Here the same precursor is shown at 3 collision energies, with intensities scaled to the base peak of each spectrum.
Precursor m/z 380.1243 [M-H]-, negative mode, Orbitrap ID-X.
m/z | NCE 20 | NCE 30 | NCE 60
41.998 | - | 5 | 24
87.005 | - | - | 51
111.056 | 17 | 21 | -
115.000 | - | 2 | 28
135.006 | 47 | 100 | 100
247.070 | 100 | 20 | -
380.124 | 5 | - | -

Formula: C18H18F3N3O3
Smiles: Cc1ccc(NC(=O)N2CCN(C(=O)c3ccoc3C(F)(F)F)CC2)cc1
